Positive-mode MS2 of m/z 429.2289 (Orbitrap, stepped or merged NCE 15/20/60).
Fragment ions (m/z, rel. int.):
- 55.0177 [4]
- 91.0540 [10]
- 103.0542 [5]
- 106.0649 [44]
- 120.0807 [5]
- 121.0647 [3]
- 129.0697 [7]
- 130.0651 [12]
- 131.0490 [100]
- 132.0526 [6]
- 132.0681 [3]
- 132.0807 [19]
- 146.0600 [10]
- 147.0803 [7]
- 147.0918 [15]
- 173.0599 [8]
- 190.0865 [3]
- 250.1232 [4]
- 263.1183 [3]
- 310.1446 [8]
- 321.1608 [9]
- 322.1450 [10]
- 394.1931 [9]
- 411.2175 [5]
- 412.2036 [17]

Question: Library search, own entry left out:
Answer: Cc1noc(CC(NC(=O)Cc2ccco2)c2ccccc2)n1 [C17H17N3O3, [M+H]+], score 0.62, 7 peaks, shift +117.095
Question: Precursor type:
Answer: [M+H]+
Question: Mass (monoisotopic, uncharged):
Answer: 428.2212
Question: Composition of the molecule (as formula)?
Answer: C26H28N4O2
Question: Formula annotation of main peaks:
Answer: 412.2036 C26H26N3O2+; 322.1450 C23H18N2+; 147.0918 C9H11N2+; 132.0807 C9H10N+; 131.0490 C9H7O+; 130.0651 C9H8N+; 106.0649 C7H8N+; 91.0540 C7H7+
Question: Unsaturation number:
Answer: 15
Question: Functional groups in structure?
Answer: amide, primary amine, aniline nitrogen, benzene ring
Question: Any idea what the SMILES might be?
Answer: Nc1ccccc1NC(=O)c1ccc(CCCC(=O)Nc2ccc(C3CC3N)cc2)cc1
Question: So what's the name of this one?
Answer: CORIN
